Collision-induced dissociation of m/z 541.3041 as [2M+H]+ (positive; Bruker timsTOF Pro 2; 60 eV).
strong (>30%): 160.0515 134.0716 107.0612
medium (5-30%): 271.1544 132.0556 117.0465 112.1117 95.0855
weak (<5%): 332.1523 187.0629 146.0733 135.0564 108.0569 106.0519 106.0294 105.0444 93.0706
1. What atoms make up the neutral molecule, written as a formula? C15H18N4O
2. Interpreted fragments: 160.0515 C8H6N3O+; 134.0716 C7H8N3+; 132.0556 C7H6N3+; 117.0465 C7H5N2+; 112.1117 C7H14N+; 107.0612 C6H7N2+; 105.0444 C6H5N2+; 95.0855 C7H11+
3. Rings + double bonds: 9
4. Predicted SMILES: CC1CC1C1CC1NC(=O)Nc1cnn2ccccc12
